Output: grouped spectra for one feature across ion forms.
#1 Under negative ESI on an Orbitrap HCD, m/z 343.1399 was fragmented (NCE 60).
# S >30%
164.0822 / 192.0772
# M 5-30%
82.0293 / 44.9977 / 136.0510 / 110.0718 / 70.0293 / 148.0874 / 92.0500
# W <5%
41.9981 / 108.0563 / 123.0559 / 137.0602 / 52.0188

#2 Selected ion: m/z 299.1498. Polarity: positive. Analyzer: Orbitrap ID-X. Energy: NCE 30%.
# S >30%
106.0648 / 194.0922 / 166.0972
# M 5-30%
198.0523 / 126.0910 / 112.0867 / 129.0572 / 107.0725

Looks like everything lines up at 298.1417 from 343.1399 as [M+HCOO]-; 298.1425 from 299.1498 as [M+H]+ neutral.
FORMULA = C16H18N4O2
FRAGMENTS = from the [M+H]+ precursor, 194.0922 C9H12N3O2+, 166.0972 C8H12N3O+, 129.0572 C9H7N+, 112.0867 C5H10N3+, 106.0648 C7H8N+
SMILES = Cc1n[nH]c(C)c1NC(=O)C1CC(=O)N(c2ccccc2)C1
